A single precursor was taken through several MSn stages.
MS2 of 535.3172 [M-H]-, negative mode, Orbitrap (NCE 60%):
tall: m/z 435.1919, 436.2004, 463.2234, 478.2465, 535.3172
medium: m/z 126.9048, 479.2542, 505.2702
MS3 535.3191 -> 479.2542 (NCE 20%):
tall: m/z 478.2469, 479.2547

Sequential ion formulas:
C33H39N6O- -(C4H8)-> C29H31N6O-
Formula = C33H40N6O
Class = Organoheterocyclic compounds > Benzimidazoles > Phenylbenzimidazoles
Smiles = c12ccc(-c3nc4ccc(N5CCN(C)CC5)cc4[nH]3)cc1[nH]c(-c1cc(C(C)(C)C)c(O)c(C(C)(C)C)c1)n2
